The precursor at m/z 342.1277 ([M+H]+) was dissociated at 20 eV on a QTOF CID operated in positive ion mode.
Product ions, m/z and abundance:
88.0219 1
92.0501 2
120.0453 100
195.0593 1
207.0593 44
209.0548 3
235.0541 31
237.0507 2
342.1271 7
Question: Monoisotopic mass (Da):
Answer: 341.1198
Question: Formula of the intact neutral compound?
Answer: C18H19N3O2S
Question: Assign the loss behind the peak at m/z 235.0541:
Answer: C7H9N
Question: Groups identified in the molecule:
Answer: amide, thioether, benzene ring, pyridine
Question: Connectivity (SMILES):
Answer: Cc1cccc(NC(=O)C2CSCN2C(=O)c2ccc(C)nc2)c1
